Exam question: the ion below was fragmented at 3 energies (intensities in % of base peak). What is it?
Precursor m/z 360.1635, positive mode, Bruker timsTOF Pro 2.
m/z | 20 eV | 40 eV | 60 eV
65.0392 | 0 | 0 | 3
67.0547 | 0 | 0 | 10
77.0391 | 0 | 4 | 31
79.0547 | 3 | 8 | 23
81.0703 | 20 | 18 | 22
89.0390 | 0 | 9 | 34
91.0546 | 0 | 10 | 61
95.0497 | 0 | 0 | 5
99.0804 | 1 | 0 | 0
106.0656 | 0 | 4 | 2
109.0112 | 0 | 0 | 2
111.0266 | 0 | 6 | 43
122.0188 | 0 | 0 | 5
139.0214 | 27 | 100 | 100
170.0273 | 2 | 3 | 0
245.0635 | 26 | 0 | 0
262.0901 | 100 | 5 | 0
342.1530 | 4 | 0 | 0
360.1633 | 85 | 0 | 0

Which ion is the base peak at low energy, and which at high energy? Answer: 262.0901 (C14H16NO2S+) and 139.0214 (C7H7OS+), respectively.
{"adduct": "[M+H]+", "fragments": "262.0901 C14H16NO2S+; 245.0635 C14H13O2S+; 139.0214 C7H7OS+; 111.0266 C6H7S+; 91.0546 C7H7+; 89.0390 C7H5+; 81.0703 C6H9+; 79.0547 C6H7+", "formula": "C20H25NO3S", "smiles": "C1(NCc2ccc(S(=O)(=O)c3ccc(C)cc3)cc2)CC(O)C1(C)C"}
